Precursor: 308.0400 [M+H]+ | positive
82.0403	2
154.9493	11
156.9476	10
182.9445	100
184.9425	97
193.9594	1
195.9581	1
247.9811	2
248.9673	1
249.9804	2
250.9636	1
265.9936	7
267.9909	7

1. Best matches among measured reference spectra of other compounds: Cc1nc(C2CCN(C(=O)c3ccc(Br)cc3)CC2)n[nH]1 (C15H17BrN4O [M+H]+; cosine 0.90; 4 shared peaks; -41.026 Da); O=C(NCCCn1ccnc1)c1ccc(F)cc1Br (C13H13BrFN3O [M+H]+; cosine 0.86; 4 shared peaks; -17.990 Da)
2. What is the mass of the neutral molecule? 307.0320
3. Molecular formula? C13H14BrN3O
4. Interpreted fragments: 265.9936 C10H9BrN3O+; 182.9445 C7H4BrO+; 154.9493 C6H4Br+
5. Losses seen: C3H6 (propene) to 265.9936
6. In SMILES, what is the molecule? CC(C)n1cc(NC(=O)c2ccccc2Br)cn1
7. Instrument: Bruker timsTOF Pro 2
8. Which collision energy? 40 eV
9. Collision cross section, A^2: 164.6
